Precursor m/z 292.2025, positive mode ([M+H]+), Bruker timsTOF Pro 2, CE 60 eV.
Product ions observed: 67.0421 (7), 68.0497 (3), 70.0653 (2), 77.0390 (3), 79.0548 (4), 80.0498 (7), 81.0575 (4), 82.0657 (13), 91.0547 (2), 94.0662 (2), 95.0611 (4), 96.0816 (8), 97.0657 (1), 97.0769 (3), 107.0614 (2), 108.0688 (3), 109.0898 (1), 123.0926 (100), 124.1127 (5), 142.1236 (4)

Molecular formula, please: C16H25N3O2
SMILES: Cc1n[nH]c(C)c1C(C)C(=O)N1CCCC1C1CCCO1
